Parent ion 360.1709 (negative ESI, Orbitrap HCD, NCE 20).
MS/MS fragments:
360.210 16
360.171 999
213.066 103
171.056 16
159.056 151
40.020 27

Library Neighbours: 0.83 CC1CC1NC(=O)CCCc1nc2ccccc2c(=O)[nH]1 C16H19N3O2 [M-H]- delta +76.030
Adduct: [M-H]-
Formula: C22H23N3O2
Smiles: CC1CN(C(=O)CCCc2nc3ccccc3c(=O)[nH]2)Cc2ccccc21
